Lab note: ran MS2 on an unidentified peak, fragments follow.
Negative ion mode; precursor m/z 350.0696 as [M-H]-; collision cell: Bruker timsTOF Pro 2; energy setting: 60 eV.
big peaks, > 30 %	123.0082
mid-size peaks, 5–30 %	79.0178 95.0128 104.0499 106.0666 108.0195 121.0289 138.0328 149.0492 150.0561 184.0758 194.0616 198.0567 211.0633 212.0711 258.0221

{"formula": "C16H17NO6S", "name": "2-[4-(2,5-dimethoxybenzenesulfonamido)phenyl]acetic acid", "smiles": "COc1ccc(OC)c(S(=O)(=O)Nc2ccc(CC(=O)O)cc2)c1"}
